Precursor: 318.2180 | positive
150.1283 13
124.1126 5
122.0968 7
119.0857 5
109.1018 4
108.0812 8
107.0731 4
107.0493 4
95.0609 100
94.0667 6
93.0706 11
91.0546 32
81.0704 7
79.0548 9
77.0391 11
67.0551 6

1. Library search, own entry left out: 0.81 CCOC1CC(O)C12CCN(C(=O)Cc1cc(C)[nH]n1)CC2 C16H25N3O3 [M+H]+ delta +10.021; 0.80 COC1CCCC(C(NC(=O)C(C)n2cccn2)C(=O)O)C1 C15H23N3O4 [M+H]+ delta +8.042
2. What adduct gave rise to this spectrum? [M+H-CH3OH]+
3. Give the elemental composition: C19H31N3O3
4. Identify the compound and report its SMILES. C1CCCCC12C(OCC)CC2N(C)C(=O)C(OC)c1cnn(C)c1
5. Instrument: Bruker timsTOF Pro 2
6. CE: 60 eV
7. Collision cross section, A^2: 175.5
